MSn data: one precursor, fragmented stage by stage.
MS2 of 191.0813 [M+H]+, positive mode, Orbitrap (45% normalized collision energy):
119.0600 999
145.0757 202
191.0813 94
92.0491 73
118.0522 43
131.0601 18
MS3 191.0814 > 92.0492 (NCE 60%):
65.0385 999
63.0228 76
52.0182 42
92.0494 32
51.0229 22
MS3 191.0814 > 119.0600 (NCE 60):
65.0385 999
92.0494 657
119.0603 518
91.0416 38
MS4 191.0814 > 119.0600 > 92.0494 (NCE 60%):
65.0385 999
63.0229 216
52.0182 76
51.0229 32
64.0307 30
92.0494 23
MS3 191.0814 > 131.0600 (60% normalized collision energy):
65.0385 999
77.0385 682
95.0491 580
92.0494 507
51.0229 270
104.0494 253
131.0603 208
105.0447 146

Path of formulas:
C10H11N2O2+ -(C3H4O2)-> C7H7N2+ -(CHN)-> C6H6N+
C10H11N2O2+ -(C2H4O2)-> C8H7N2+
Formula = C10H10N2O2
Smiles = CC(C(=O)O)n1cnc2ccccc21
